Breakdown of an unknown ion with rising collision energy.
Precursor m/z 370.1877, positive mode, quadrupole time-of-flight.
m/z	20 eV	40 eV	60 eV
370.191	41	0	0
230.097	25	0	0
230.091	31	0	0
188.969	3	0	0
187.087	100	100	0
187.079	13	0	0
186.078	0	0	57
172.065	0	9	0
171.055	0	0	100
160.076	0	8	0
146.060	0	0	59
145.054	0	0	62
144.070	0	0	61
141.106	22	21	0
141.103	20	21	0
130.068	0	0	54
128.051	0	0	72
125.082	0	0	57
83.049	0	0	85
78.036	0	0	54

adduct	[M+H]+
formula	C19H23N5O3
smiles	c1cc(CNC(=O)N2CCC3(CNC(=O)C3)C2)nn1-c1ccc(OC)cc1
name	N-{[1-(4-methoxyphenyl)-1H-pyrazol-3-yl]methyl}-8-oxo-2,7-diazaspiro[4.4]nonane-2-carboxamide
